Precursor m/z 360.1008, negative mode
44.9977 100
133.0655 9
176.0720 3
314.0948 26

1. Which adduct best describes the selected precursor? [M+HCOO]-
2. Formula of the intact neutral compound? C18H18ClNO2
3. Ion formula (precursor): C19H19ClNO4-
4. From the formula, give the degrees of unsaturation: 10
5. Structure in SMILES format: O=C(NCCc1cccc(Cl)c1)C1COc2ccccc2C1
6. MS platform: Orbitrap ID-X
7. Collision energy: NCE 15/20/60 merged
